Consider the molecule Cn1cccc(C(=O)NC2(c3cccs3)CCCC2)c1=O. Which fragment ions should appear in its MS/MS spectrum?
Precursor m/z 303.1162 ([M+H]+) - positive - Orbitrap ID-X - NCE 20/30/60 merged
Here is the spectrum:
strong [over 30%]:
97.010 [C5H5S+] / 151.057 [C9H11S+] / 153.066 [C7H9N2O2+]
medium [5 to 30%]:
67.054 [C5H7+] / 79.021 / 136.039 [C7H6NO2+]
